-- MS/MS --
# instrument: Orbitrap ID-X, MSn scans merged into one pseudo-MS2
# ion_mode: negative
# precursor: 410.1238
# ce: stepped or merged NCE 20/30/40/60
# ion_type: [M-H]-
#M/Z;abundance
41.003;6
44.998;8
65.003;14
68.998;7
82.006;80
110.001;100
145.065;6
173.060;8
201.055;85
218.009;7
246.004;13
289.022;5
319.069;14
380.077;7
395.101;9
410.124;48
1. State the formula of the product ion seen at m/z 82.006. C4H2O2-
2. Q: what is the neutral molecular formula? C22H21NO7
3. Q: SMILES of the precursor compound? COc1cc(NC(=O)c2cc(=O)c(OCc3ccccc3)co2)cc(OC)c1OC
